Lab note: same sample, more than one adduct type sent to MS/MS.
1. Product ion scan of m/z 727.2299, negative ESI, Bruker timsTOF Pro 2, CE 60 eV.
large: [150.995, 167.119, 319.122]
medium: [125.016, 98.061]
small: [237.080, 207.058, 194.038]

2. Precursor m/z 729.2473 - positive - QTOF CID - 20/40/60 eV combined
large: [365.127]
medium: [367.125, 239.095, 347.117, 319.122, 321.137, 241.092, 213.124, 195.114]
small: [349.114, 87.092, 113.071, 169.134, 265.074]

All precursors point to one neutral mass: 364.1186 from 727.2299 as [2M-H]-, 364.1200 from 729.2473 as [2M+H]+.
Formula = C18H21ClN2O4
Fragments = from the [2M+H]+ precursor, 365.127 C18H22ClN2O4+, 321.137 C17H22ClN2O2+, 319.122 C17H20ClN2O2+, 239.095 C12H16ClN2O+, 213.124 C10H17N2O3+
Smiles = O=C(Cc1cccc(Cl)c1)N1CCN(C(=O)C2(C(=O)O)CCC2)CC1
